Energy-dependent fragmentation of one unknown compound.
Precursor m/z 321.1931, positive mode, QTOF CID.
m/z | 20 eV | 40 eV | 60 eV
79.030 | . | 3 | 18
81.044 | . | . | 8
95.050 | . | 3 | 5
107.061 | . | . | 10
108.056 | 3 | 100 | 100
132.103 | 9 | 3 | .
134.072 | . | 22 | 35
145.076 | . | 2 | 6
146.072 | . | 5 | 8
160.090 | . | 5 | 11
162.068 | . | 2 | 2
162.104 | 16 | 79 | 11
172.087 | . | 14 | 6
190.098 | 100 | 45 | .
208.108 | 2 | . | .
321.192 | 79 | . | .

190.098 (C10H12N3O+) is most intense at low collision energy but is overtaken by 108.056 (C5H6N3+) at high collision energy.
Adduct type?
[M+H]+
Annotate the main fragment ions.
190.098 C10H12N3O+, 172.087 C10H10N3+, 162.104 C9H12N3+, 160.090 C9H10N3+, 134.072 C7H8N3+, 108.056 C5H6N3+, 107.061 C6H7N2+, 79.030 C4H3N2+
State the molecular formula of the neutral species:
C16H24N4O3
What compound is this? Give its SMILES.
CC(C)N(CCC(=O)O)C(=O)C1CCN(c2cnccn2)CC1
Common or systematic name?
3-[N-(propan-2-yl)-1-[1-(pyrazin-2-yl)piperidin-4-yl]formamido]propanoic acid
